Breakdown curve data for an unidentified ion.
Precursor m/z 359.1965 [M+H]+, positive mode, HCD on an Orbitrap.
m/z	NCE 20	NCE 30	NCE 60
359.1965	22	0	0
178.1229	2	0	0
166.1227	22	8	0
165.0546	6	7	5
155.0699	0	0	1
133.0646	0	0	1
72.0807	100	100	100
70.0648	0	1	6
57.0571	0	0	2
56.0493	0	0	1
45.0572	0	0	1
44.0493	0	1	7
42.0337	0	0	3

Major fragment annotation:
166.1227 C10H16NO+; 72.0807 C4H10N+
What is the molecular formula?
C20H26N2O4
Name:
Itopride
Structure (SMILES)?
COc1ccc(C(=O)NCc2ccc(OCCN(C)C)cc2)cc1OC
